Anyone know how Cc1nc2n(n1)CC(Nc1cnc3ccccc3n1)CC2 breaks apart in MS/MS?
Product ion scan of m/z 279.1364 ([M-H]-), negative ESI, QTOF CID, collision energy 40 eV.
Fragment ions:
strong (>30%): 144.056 [C8H6N3-] 143.062 [C9H7N2-] 277.121
medium (5-30%): 96.056 [C4H6N3-] 117.047 [C7H5N2-] 184.092 182.073 [C11H8N3-]
weak (<5%): 134.070 117.056 132.059 [C7H6N3-]
